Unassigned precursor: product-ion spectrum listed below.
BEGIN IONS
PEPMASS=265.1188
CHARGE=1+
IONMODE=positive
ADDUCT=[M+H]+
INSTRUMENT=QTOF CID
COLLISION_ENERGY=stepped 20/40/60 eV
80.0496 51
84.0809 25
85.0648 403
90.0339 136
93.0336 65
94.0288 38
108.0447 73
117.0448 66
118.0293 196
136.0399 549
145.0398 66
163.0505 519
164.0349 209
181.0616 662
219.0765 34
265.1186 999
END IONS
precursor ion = C13H17N2O4+
formula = C13H16N2O4
rdbe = 7
groups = carboxylic acid; amide; pyridine
smiles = Cc1nc(C(=O)NC2(C)CCOC2)ccc1C(=O)O
